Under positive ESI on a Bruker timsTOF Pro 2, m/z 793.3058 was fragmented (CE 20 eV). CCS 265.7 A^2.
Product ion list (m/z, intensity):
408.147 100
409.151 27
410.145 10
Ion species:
[2M+Na]+
From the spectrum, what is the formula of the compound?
C19H23N5O2S
